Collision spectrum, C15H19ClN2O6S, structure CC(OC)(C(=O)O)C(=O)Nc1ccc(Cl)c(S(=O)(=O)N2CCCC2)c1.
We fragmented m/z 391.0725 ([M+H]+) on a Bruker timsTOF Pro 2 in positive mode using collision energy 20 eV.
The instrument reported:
x = 345.0675, height = 100, ann = C14H18ClN2O4S+
x = 391.0733, height = 88, ann = C15H20ClN2O6S+
x = 261.0466, height = 70, ann = C10H14ClN2O2S+
x = 347.0835, height = 61, ann = C14H20ClN2O4S+
x = 212.0481, height = 55, ann = C10H11ClNO2+
x = 209.0245, height = 20
x = 103.0396, height = 16, ann = C4H7O3+
x = 72.0816, height = 6, ann = C4H10N+
x = 257.9996, height = 5, ann = C10H9ClNO3S+
x = 180.0219, height = 4, ann = C9H7ClNO+
x = 70.0666, height = 4, ann = C4H8N+
x = 315.0561, height = 4, ann = C13H16ClN2O3S+
x = 275.0625, height = 3, ann = C11H16ClN2O2S+
x = 197.0249, height = 3
x = 276.0089, height = 2, ann = C10H11ClNO4S+
CCS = 189.7
